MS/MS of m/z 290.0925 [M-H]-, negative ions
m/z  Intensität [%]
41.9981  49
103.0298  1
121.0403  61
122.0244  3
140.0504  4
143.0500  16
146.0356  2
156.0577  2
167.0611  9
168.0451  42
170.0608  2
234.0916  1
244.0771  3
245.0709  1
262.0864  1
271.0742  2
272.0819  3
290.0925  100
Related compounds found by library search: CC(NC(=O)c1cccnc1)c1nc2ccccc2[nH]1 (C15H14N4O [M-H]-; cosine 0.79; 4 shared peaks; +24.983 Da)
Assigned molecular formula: C17H13N3O2
Main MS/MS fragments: 168.0451 C11H6NO-, 121.0403 C6H5N2O-, 41.9981 CNO-
Can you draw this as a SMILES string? O=C(NN=Cc1c(O)ccc2ccccc12)c1ccncc1
Instrument: Orbitrap ID-X
Which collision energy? NCE 20/30/60 merged
